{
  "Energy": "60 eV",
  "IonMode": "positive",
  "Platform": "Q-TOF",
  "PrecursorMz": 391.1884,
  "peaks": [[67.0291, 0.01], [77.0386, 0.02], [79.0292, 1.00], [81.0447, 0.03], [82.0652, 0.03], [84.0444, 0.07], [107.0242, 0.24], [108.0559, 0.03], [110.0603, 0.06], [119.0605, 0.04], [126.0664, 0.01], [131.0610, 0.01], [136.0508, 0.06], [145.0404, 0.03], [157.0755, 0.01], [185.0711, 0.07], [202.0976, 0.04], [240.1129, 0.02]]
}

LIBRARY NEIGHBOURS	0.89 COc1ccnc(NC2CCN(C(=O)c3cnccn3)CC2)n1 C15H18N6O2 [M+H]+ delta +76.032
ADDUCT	[M+H]+
CANDIDATE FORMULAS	C14H28F2N2O8 (-0.6 ppm), C13H24ClFN10O (+1.1 ppm), C21H22N6O2 (+1.8 ppm), C11H29ClFN8O2P (-3.2 ppm), C15H30ClF3N4S (-5.3 ppm); 101 CHNOPSFCl formulas within 10 ppm
FORMULA	C21H22N6O2
FRAGMENTS	202.0976 C11H12N3O+; 185.0711 C11H9N2O+; 136.0508 C6H6N3O+; 119.0605 C7H7N2+; 110.0603 C6H8NO+; 107.0242 C5H3N2O+; 84.0444 C4H6NO+; 79.0292 C4H3N2+
SMILES	Cc1cc(Oc2ccccc2)nc(NC2CCN(C(=O)c3cnccn3)CC2)n1
